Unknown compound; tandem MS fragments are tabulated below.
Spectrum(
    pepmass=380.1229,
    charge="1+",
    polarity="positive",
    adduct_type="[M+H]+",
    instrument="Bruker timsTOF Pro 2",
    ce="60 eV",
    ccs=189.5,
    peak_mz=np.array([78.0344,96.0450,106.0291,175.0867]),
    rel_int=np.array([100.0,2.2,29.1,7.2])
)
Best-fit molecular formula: C18H16F3N3O3. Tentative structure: O=C(Nc1ccc(OC(F)(F)F)cc1)C1CCCN1C(=O)c1ccccn1.
